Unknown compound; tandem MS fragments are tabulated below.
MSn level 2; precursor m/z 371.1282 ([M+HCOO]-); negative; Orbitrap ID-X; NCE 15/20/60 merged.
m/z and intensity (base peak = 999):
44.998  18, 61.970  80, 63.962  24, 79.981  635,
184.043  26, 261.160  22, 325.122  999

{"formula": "C15H22N2O4S", "smiles": "Cc1cc(C(=O)NC2CCCOCC2)cc(S(N)(=O)=O)c1C"}
